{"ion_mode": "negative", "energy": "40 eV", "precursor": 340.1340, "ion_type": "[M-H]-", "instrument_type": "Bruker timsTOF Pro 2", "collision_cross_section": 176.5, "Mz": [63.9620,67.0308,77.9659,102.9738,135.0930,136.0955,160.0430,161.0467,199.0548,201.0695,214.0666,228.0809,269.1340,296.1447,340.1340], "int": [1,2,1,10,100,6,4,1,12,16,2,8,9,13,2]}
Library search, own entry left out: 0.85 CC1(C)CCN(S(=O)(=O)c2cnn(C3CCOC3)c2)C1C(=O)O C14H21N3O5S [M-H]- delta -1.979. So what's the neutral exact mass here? 341.1409. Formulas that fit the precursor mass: C15H29ClFNS2 (-0.4 ppm), C15H23N3O4S (+1.0 ppm), C20H20FNO3 (-4.2 ppm), C16H24FN3S2 (+5.0 ppm), C16H24NO5P (+6.1 ppm); 52 CHNOPSFCl formulas within 10 ppm. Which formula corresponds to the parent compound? C15H23N3O4S. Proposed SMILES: O=C(O)CC1CCCN(S(=O)(=O)c2cnn(C3CCCC3)c2)C1.
